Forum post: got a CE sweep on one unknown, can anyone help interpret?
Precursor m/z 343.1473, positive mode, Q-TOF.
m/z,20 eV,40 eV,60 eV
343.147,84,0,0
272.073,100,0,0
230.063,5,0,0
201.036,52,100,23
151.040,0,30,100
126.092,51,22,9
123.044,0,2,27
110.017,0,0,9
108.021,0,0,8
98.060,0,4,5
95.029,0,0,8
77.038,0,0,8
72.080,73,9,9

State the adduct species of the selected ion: [M+H]+
Write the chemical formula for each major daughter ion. 272.073 C12H12F2NO4+, 201.036 C9H7F2O3+, 126.092 C7H12NO+, 123.044 C7H7O2+, 72.080 C4H10N+
What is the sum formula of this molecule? C16H20F2N2O4
Elucidated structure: COc1cc(C(=O)NCCC(=O)N2CCCC2)ccc1OC(F)F
